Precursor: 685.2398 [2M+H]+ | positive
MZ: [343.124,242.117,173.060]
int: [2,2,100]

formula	C17H18N4O2S
precursor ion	C34H37N8O4S2+
smiles	N1(C(=O)c2coc3ccc(CC)cc23)CCN(c2ncns2)CC1
instrument	Bruker timsTOF Pro 2
collision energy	60 eV
ccs	256.6
